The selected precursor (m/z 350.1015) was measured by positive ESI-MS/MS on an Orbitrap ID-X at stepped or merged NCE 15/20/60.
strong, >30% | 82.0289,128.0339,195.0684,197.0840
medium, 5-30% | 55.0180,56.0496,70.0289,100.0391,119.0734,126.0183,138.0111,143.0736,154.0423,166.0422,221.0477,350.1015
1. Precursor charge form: [M+H]+
2. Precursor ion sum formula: C15H17ClN5O3+
3. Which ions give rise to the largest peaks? 221.0477 C11H10ClN2O+, 197.0840 C10H14ClN2+, 195.0684 C10H12ClN2+, 154.0423 C8H9ClN+, 138.0111 C7H5ClN+, 82.0289 C4H4NO+, 56.0496 C3H6N+, 55.0180 C3H3O+
4. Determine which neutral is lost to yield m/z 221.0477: C4H7N3O2
5. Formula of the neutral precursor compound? C15H16ClN5O3
6. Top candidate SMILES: O=C(O)Cn1cc(C(=O)N2CCN(c3cccc(Cl)c3)CC2)nn1
